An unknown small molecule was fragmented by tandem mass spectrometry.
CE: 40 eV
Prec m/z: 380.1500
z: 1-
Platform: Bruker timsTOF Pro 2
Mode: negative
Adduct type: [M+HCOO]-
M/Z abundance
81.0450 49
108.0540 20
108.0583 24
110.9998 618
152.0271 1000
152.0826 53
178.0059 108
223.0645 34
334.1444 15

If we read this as [M+HCOO]-, the neutral should be 380.1500 - 44.9982 = 335.1518 Da.
Mass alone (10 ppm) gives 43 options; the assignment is C16H22ClN5O, error +1.5 ppm, RDBE 8.
Explaining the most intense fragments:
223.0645 C11H12ClN2O-, loss of C6H11N3O2
178.0059 C9H5ClNO-, loss of C8H18N4O2
152.0826 C7H10N3O-, loss of C10H13ClN2O2
152.0271 C8H7ClN-, loss of C9H16N4O3
110.9998 C6H4Cl-, loss of C11H19N5O3
81.0450 C4H5N2-, loss of C13H18ClN3O3
Here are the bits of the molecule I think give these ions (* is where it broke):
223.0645 *C(=O)NC(CN(C)C)c1ccc(Cl)cc1
178.0059 *CC(NC(*)=O)c1ccc(Cl)cc1
152.0271 *CC(N*)c1ccc(Cl)cc1
110.9998 *c1ccc(Cl)cc1
Assigned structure CN(C)CC(NC(=O)NCc1ccnn1C)c1ccc(Cl)cc1; molecular formula C16H22ClN5O.
